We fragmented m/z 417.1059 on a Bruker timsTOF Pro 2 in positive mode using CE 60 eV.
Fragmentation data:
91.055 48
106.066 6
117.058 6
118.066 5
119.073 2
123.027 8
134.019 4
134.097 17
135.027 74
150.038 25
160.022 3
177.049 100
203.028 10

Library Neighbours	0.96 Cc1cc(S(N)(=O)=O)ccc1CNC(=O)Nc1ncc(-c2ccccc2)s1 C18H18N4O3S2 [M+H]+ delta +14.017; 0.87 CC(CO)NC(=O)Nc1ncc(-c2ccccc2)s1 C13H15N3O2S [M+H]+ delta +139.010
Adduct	[M+H]+
Neutral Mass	416.0977
Candidate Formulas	C19H20N4O3S2 (+2.3 ppm), C10H19Cl2FN10O3 (-4.0 ppm), C18H23Cl2FN4S (-4.4 ppm), C18H19F3N2O4S (-7.5 ppm); 250 CHNOPSFCl formulas within 10 ppm
Formula	C19H20N4O3S2
Precursor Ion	C19H21N4O3S2+
Fragments	203.028 C10H7N2OS+; 177.049 C9H9N2S+; 150.038 C8H8NS+; 106.066 C7H8N+; 91.055 C7H7+
Diagnostic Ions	91.055 = benzyl/tropylium
Smiles	c1cc(S(=O)(=O)N(C)C)ccc1CNC(=O)Nc1ncc(-c2ccccc2)s1
